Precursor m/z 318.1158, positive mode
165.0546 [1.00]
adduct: [M+H]+
candidate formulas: C17H19NO3S (-0.1 ppm), C15H21F2NS2 (+0.6 ppm), C10H13F6N5 (+3.2 ppm), C14H17F2NO5 (+3.3 ppm), C11H22Cl2FN3O2 (+3.8 ppm); 25 CHNOPSFCl formulas within 5 ppm
formula: C17H19NO3S
fragments: 165.0546 C9H9O3+
rdbe: 9
groups: amide, methoxy, benzene ring, thiophene
smiles: COc1ccc(C(=O)NCC2(c3ccsc3)CC2)c(OC)c1
instrument: Orbitrap ID-X
collision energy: NCE 30%
